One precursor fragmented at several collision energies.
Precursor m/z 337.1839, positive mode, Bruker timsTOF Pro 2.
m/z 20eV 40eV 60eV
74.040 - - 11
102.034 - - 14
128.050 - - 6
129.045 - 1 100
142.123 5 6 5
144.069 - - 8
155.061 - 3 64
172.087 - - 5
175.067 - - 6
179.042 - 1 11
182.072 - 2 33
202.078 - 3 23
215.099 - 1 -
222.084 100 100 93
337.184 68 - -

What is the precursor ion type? [M+H]+
Which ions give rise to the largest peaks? 222.084 C11H10F2N3+; 202.078 C11H9FN3+; 179.042 C9H5F2N2+; 155.061 C10H7N2+
Which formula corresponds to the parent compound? C17H22F2N4O
What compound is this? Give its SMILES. C(CNc1nc(C(F)F)nc2ccccc12)N1CCOC(C)(C)C1
